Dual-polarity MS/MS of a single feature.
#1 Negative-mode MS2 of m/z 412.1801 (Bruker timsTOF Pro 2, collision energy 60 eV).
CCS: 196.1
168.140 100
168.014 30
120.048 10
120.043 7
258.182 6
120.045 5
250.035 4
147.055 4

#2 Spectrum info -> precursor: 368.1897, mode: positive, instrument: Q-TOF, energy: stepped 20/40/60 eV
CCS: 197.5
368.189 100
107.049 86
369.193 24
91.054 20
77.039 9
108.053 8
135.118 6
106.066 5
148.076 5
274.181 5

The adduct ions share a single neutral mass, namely 367.1819 from 412.1801 as [M+HCOO]-; 367.1824 from 368.1897 as [M+H]+.
1. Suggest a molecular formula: C19H29NO4S
2. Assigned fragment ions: from the [M+HCOO]- precursor, 168.140 C10H18NO-, 168.014 C7H6NO2S-
3. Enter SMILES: CC(CC(=O)NCc1ccc(S(=O)(=O)CCO)cc1)C1CCCCC1
